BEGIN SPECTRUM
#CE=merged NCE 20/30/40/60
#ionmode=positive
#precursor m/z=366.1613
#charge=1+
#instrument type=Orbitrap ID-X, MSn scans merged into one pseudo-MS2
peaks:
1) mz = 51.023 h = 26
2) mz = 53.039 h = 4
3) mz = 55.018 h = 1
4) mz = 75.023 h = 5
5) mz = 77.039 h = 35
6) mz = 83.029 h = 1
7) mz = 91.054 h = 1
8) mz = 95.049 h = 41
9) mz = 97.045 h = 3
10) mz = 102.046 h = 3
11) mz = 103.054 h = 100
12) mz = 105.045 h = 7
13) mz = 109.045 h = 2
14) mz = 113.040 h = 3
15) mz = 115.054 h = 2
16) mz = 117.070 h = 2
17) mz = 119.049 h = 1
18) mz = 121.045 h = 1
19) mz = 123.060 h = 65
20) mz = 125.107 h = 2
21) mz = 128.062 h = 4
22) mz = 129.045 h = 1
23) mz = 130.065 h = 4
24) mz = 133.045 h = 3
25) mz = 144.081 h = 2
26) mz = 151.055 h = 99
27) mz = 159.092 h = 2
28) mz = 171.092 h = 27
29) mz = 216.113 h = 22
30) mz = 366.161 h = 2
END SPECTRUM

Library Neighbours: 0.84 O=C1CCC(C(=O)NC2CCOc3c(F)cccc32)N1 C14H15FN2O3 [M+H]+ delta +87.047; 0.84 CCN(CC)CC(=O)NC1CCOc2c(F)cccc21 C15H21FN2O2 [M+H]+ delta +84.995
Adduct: [M+H]+
Neutral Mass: 365.1540
Formula: C21H20FN3O2
Precursor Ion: C21H21FN3O2+
Fragments: 216.113 C12H14N3O+, 171.092 C11H11N2+, 151.055 C9H8FO+, 123.060 C8H8F+, 105.045 C6H5N2+, 103.054 C8H7+, 77.039 C6H5+, 75.023 C6H3+
Smiles: Cc1nn(CC(=O)NC2CCOc3ccc(F)cc32)cc1-c1ccccc1
